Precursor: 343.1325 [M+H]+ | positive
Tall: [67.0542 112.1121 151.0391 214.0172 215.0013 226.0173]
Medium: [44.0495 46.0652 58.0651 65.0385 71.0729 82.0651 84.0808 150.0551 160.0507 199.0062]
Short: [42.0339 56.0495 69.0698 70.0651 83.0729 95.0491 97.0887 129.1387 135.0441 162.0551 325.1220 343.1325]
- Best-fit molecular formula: C15H22N2O5S
- Which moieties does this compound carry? carboxylic acid; methoxy; tertiary amine; sulfonamide; benzene ring
- Annotation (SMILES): c1cc(C(=O)O)c(S(=O)(=O)NCC2CC(N(C)C)C2)cc1OC
- Which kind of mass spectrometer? Orbitrap ID-X
- Collision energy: NCE 45
